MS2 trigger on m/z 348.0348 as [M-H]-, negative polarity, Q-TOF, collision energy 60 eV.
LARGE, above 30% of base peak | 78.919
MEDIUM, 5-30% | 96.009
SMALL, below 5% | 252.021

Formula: C15H16BrN3O2
Rdbe: 9
Smiles: Cc1cc(CNC(=O)NC2CCc3c(Br)cccc32)on1
